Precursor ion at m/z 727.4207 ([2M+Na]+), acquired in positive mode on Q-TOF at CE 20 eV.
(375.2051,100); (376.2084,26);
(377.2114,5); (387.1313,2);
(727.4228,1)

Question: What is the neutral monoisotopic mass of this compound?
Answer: 352.2151
Question: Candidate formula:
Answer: C22H28N2O2
Question: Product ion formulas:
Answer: 375.2051 C22H28N2NaO2+
